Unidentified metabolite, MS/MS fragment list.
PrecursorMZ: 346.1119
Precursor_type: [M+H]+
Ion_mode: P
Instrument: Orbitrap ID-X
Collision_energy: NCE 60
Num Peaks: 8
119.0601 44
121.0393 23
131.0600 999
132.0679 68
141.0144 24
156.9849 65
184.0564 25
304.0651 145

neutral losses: C3H6 (propene) to 304.0651
formula: C18H17ClFN3O
smiles: CC(C)n1cnc2cc(CNC(=O)c3c(F)cccc3Cl)ccc21
name: 2-CHLORO-6-FLUORO-N-{[1-(PROPAN-2-YL)-1H-1,3-BENZODIAZOL-5-YL]METHYL}BENZAMIDE
